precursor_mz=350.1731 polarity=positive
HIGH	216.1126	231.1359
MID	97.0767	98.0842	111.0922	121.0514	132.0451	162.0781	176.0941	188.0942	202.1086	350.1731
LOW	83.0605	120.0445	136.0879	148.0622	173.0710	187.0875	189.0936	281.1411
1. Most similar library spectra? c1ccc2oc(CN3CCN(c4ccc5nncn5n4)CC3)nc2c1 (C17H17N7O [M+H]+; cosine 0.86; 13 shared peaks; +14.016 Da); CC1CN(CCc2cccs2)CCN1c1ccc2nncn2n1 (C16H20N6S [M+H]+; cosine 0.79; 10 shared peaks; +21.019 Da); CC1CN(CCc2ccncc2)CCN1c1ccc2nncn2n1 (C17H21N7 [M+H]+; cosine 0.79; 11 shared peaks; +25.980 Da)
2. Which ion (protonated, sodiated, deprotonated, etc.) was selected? [M+H]+
3. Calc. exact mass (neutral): 349.1651
4. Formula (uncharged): C18H19N7O
5. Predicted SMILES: CC1CN(Cc2nc3ccccc3o2)CCN1c1ccc2nncn2n1
6. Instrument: Bruker timsTOF Pro 2
7. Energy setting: 40 eV
8. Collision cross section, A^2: 186.2
